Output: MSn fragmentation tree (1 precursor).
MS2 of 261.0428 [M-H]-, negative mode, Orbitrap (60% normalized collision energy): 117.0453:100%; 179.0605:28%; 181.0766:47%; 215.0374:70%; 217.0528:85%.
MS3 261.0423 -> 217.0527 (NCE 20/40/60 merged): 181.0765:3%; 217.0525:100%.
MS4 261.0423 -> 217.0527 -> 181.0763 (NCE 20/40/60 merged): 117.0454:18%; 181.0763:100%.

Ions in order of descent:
C13H10ClN2O2- -(CO2)-> C12H10ClN2- -(ClH)-> C12H9N2-
1. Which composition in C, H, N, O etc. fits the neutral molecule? C13H11ClN2O2
2. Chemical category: Pyridines and derivatives / Pyridinecarboxylic acids and derivatives
3. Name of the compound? Clonixin
4. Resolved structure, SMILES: Cc1c(Cl)cccc1Nc1ncccc1C(=O)O
